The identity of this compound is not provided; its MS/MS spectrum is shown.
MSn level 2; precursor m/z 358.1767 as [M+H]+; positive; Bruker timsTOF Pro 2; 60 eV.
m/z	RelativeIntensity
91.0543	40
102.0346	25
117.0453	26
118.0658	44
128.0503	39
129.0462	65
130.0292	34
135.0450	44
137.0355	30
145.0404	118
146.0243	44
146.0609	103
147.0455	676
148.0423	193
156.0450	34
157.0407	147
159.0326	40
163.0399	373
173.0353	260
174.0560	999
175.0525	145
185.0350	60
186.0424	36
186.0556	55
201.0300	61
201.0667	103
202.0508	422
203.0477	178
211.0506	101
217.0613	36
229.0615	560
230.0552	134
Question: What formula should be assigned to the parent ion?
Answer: C19H24N3O4+
Question: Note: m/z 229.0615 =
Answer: C12H9N2O3+
Question: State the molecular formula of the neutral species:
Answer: C19H23N3O4
Question: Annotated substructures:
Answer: amide, tertiary amine, benzene ring
Question: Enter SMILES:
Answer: CCN(CCNC(=O)c1ncoc1-c1ccc2c(c1)OCCO2)C1CC1
